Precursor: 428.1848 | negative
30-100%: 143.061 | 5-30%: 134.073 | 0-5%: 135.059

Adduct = [M+Cl]-
Neutral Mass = 393.2165
Candidate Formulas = C22H27N5O2 (-2.7 ppm), C14H28FN7O5 (+4.6 ppm), C13H31F3N5O3P (+9.5 ppm); 46 CHNOPSFCl formulas within 10 ppm
Formula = C22H27N5O2
Fragments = 143.061 C9H7N2-; 134.073 C7H8N3-
Smiles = [nH]1nc(C)cc1CCC(=O)NC1CC(Cn2ccnc2-c2ccccc2)CC1O
Instrument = Bruker timsTOF Pro 2
Collision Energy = 60 eV
Ccs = 202.8
